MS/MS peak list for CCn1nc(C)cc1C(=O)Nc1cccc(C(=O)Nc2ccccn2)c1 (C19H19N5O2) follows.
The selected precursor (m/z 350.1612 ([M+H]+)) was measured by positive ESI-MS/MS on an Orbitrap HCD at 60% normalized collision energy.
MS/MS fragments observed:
78.0337 [12]  96.0443 [51]  127.0502 [19]  137.0709 [100]  143.0730 [16]  144.0808 [17]  146.0237 [21]  173.0711 [33]
